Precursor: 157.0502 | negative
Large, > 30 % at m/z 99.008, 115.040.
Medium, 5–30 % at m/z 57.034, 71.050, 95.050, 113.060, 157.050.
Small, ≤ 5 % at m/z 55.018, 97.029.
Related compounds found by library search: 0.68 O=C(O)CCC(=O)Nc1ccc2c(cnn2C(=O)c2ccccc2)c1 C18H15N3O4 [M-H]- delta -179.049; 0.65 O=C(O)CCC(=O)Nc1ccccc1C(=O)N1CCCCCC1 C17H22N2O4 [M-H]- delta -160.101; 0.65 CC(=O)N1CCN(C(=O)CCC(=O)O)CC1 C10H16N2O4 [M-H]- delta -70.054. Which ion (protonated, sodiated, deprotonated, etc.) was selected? [M-H]-. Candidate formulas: C7H10O4 (-2.7 ppm). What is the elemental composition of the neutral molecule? C7H10O4. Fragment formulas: 115.040 C5H7O3-; 113.060 C6H9O2-; 99.008 C4H3O3-; 97.029 C5H5O2-; 95.050 C6H7O-; 71.050 C4H7O-; 57.034 C3H5O-; 55.018 C3H3O-. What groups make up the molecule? carboxylic acid; ketone. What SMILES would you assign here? CC(=O)CC(=O)CCC(=O)O. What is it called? 4,6-DIOXOHEPTANOIC ACID. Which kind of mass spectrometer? Orbitrap ID-X. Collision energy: 20% (normalized).
